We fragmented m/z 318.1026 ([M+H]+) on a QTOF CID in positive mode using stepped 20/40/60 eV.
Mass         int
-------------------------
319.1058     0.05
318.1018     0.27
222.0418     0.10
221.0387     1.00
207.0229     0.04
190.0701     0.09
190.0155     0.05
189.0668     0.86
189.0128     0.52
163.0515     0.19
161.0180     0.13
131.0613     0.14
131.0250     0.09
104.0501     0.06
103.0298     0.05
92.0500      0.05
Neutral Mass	317.0946
Formula	C14H15N5O2S
Rdbe	10
Smiles	CCn1cnnc1SCc1cn2cccc(C(=O)OC)c2n1
